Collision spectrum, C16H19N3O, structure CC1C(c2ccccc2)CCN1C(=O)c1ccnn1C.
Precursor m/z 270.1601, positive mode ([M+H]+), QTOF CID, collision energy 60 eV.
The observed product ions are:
#MZ	Abundance
77.0401	114
79.0554	44
91.0554	999
103.0553	195
105.0709	328
109.0407	356
115.0553	703
117.0709	389
127.0557	70
128.0630	250
129.0706	259
130.0786	246
144.0821	56
146.0976	44
CCS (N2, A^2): 168.7
